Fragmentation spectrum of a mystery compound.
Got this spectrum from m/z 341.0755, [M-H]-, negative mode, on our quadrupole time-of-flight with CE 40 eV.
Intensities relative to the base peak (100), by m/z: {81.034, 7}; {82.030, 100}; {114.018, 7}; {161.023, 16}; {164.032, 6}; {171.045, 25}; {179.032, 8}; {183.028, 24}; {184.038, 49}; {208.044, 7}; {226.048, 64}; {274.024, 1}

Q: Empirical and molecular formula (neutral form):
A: C15H13F3N2O4
Q: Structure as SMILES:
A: Cc1onc(-c2ccc(C(F)(F)F)cc2)c1C(=O)OC(C)C(N)=O
